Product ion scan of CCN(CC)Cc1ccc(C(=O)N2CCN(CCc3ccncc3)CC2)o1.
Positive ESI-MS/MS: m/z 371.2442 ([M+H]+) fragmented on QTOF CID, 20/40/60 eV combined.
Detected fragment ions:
strong (>30%): 97.077 177.103 188.119 207.114 278.188 298.156 371.244
medium (5-30%): 81.034 86.097 95.050 98.085 205.098
CCS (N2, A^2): 181.6
